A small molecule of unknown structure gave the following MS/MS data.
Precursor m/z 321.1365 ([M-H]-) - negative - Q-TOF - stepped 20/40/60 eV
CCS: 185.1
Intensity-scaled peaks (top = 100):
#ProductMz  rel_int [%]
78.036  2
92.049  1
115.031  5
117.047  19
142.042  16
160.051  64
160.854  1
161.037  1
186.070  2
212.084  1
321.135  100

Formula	C18H18N4O2
Smiles	O=C(NC1CCCOC1c1ccncc1)c1cccc2cn[nH]c12
Name	N-[(2R,3S)-2-(pyridin-4-yl)oxan-3-yl]-1H-indazole-7-carboxamide
